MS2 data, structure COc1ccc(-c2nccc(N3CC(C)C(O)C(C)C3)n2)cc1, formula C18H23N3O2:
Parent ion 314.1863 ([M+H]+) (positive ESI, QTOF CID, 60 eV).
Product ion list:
abundant (above 30% of base peak): 134.0609; 143.0608; 159.0800; 172.0878; 185.0742; 198.1032; 214.0983; 238.1349; 271.1686
less abundant (5-30%): 171.0794; 200.1186; 212.1190; 242.1289
Collision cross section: 177.6
